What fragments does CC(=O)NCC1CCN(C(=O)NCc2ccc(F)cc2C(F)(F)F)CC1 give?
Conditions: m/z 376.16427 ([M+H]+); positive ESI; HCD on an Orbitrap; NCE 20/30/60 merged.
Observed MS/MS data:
72.04407; 7 <C3H6NO+> | 82.06475; 5 <C5H8N+> | 98.09604; 31 <C6H12N+> | 141.10201; 17 <C7H13N2O+> | 157.13336; 12 <C8H17N2O+> | 183.11286; 100 <C9H15N2O2+> | 376.16587; 5
